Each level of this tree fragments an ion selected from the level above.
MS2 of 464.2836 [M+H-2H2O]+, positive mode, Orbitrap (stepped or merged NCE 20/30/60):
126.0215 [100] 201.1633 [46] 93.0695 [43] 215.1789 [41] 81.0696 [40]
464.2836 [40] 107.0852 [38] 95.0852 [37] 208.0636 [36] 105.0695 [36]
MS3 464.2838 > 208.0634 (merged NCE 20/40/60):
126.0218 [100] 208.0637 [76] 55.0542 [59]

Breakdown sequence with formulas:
C26H42NO4S+ -(C19H28)-> C7H14NO4S+
formula: C26H45NO6S
smiles: CC(CCC(=O)NCCS(=O)(=O)O)C1CCC2C3C(O)CC4CC(O)CCC4(C)C3CCC12C
